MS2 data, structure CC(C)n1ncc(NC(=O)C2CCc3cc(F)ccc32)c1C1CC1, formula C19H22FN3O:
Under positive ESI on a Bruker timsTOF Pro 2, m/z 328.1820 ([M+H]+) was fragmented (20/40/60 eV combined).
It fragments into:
s (30-100%): m/z 135.0613 328.1829 286.1355
m (5-30%): m/z 115.0545 133.0452 124.0873 109.0452
w (0-5%): m/z 107.0609
